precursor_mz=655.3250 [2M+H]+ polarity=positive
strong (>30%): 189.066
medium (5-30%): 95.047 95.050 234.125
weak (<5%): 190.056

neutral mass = 327.1583
formula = C18H21N3O3
fragments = 234.125 C12H16N3O2+; 189.066 C10H9N2O2+; 95.050 C6H7O+
groups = amide, benzene ring, furan, imidazole
smiles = c12cc(C(=O)N(CC)Cc3occc3C)ccc1n(CC)c(=O)[nH]2
name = N,1-diethyl-N-[(3-methylfuran-2-yl)methyl]-2-oxo-2,3-dihydro-1H-1,3-benzodiazole-5-carboxamide
instrument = Bruker timsTOF Pro 2
collision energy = 60 eV
ccs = 206.3
